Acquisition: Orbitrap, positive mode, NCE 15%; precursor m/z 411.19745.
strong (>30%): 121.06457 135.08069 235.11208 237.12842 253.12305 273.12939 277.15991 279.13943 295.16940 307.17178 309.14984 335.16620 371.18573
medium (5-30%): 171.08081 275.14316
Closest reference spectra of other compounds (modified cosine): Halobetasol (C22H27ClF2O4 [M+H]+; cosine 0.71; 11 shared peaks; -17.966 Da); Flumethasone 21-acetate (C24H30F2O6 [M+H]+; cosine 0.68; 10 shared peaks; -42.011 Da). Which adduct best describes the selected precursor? [M+H]+. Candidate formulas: C22H28F2O5 (-0.7 ppm), C19H35ClO5S (+2.0 ppm), C13H30N8O3S2 (+4.7 ppm); 51 CHNOPSFCl formulas within 5 ppm. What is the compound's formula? C22H28F2O5. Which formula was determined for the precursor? C22H29F2O5+. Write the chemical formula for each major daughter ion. 277.15991 C17H22FO2+, 253.12305 C14H18FO3+, 121.06457 C8H9O+. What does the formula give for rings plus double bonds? 8. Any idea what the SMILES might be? CC1CC2C3CC(F)C4=CC(=O)C=CC4(C)C3(F)C(O)CC2(C)C1(O)C(=O)CO.
